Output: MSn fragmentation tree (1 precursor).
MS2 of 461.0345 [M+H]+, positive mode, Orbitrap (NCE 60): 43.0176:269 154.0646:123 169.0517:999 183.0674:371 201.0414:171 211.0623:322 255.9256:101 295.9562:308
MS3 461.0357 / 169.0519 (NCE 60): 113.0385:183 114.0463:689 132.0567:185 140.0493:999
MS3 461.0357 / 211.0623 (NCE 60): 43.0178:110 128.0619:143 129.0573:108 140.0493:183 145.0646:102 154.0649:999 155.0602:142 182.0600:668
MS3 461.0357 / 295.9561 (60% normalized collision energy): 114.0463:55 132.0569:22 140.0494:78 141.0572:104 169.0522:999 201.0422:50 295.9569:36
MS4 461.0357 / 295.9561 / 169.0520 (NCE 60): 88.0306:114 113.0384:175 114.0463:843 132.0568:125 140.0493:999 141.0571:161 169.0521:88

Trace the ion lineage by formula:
C20H18IN2O3+, minus C9H11INO2 gives C11H7NO+
C20H18IN2O3+, minus C7H9INO gives C13H9NO2+
C20H18IN2O3+, minus C9H11NO2 gives C11H7INO+, minus I gives C11H7NO+
Question: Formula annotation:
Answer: C20H17IN2O3
Question: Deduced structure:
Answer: c1cc2c(cc1I)C(=O)N(c1ccc(OC)cc1)C(c1ccc(C)o1)N2
